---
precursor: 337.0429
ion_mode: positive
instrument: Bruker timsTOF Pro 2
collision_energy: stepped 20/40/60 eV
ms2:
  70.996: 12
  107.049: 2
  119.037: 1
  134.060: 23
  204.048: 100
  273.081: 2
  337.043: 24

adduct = [M+H]+
fragments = 204.048 C11H10NOS+
formula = C13H12N4O3S2
smiles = COc1cccc(-c2nc(CS(=O)(=O)c3nnc[nH]3)cs2)c1
name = 3-{[2-(3-methoxyphenyl)-1,3-thiazol-4-yl]methanesulfonyl}-4H-1,2,4-triazole
